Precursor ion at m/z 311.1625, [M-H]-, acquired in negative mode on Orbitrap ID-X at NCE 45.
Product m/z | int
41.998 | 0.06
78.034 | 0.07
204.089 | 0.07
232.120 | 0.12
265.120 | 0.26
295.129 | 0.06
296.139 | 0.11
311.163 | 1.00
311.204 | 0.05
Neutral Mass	312.1699
Precursor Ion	C16H19N6O-
Fragments	296.139 C15H16N6O-, 295.129 C15H15N6O-, 265.120 C14H13N6-, 232.120 C11H14N5O-, 204.089 C9H10N5O-, 78.034 C5H4N-, 41.998 CNO-
Neutral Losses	CH3 (a methyl radical) to 296.139
Diagnostic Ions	41.998 = cyanate
Formula	C16H20N6O
Rdbe	10
Groups	amide; aniline nitrogen; pyridine; pyrrolidine; pyrimidine
Smiles	CN(C)c1nc(N2CCCC2)ncc1NC(=O)c1cccnc1
